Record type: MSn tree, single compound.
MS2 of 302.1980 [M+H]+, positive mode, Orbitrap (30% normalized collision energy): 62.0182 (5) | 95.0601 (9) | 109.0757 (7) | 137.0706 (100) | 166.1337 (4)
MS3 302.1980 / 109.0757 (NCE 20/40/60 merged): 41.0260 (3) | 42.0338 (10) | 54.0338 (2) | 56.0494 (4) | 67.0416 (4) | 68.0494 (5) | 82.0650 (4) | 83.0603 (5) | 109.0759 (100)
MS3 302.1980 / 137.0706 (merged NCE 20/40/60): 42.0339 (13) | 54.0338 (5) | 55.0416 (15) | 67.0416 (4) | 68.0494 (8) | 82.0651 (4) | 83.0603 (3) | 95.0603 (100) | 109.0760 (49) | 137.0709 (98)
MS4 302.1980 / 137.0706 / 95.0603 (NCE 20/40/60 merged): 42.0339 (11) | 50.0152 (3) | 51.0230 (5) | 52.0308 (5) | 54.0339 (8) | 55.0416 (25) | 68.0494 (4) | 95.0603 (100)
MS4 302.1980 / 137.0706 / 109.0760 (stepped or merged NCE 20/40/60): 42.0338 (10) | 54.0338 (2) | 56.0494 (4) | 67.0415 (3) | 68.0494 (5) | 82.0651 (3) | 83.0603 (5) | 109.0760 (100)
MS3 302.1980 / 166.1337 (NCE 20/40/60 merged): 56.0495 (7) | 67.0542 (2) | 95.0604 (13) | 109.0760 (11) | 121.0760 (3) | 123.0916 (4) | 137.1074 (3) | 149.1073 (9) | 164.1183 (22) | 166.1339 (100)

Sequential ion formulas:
C16H24N5O+, minus C10H15N3O gives C6H9N2+
C16H24N5O+, minus C9H15N3 gives C7H9N2O+, minus C2H2O gives C5H7N2+
C16H24N5O+, minus C9H15N3 gives C7H9N2O+, minus CO gives C6H9N2+
C16H24N5O+, minus C7H8N2O gives C9H16N3+
formula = C16H23N5O
smiles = Cc1cc(C2CCN(C(=O)CCc3ccn(C)n3)CC2)n[nH]1
